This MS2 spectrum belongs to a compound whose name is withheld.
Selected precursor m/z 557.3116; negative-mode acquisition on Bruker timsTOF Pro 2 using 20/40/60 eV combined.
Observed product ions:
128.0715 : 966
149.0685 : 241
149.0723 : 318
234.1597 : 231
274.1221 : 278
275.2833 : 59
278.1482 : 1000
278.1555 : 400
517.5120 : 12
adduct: [2M-H]-
formula: C14H21N3O3
groups: carboxylic acid; amide; pyrazole
smiles: Cc1nn(C)c(C)c1CC(=O)N(CC(=O)O)CC1CC1
